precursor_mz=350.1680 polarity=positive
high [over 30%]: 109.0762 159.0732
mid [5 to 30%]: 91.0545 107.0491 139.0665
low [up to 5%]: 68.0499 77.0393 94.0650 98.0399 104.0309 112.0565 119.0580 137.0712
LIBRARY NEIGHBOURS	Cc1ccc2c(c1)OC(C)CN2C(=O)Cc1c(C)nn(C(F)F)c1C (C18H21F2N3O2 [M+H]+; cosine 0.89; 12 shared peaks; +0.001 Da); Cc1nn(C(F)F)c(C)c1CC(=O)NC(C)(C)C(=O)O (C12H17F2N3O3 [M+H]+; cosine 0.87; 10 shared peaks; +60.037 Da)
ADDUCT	[M+H]+
CANDIDATE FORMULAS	C18H21F2N3O2 (+1.5 ppm), C15H25ClF5N (+3.3 ppm), C11H24N7O4P (-5.8 ppm), C17H29Cl2NO2 (+9.1 ppm); 53 CHNOPSFCl formulas within 10 ppm
FORMULA	C18H21F2N3O2
DIAGNOSTIC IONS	91.0545 = benzyl/tropylium
SMILES	O=C(Cc1c(C)nn(C(F)F)c1C)N1Cc2ccccc2OCC1C
INSTRUMENT	Bruker timsTOF Pro 2
COLLISION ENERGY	60 eV
CCS	178.8
